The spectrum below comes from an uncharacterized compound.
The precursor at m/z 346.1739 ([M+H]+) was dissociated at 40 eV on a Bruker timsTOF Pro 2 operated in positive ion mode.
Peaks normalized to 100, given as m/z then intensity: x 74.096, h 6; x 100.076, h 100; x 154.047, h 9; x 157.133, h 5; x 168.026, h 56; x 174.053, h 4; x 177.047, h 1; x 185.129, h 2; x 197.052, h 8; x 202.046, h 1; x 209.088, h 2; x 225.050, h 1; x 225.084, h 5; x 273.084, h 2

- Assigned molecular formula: C16H22F3N3O2
- Give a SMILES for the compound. CCN(CC(=O)Nc1ccccc1C(F)(F)F)C(=O)N(C)C(C)C
